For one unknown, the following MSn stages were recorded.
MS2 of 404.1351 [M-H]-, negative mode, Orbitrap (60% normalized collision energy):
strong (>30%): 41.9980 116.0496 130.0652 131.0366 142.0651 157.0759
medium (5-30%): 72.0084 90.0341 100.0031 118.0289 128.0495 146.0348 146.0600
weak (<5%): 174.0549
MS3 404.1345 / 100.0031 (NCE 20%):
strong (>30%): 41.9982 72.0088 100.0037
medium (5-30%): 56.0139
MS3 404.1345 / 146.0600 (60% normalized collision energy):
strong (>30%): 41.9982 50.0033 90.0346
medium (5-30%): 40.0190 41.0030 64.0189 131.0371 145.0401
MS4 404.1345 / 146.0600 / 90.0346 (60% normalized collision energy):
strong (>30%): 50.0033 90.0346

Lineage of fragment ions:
C21H18N5O4-, minus C18H16N4O gives C3H2NO3-
FORMULA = C21H19N5O4
SMILES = CC(C(=O)NC(Cc1c[nH]c2ccccc12)C(=O)O)n1nnc2ccccc2c1=O
